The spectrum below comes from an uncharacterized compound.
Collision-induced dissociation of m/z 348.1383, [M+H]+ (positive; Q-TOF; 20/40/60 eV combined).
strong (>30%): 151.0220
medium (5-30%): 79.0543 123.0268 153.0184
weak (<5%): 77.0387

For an [M+H]+ ion, the uncharged species has mass 348.1383 - 1.0073 = 347.1310 Da.
formula_candidates=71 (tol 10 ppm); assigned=C17H21N3O3S; error=+1.9 ppm; rdbe=9
Consistent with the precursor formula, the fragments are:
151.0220 C8H7OS+, loss of C9H15N3O2
123.0268 C7H7S+, loss of C10H15N3O3
79.0543 C6H7+, loss of C11H15N3O3S
Verdict: 4-[4-(methylsulfanyl)benzoyl]-3-[5-(propan-2-yl)-1,2,4-oxadiazol-3-yl]morpholine, formula C17H21N3O3S, SMILES CSc1ccc(C(=O)N2CCOCC2c2noc(C(C)C)n2)cc1.
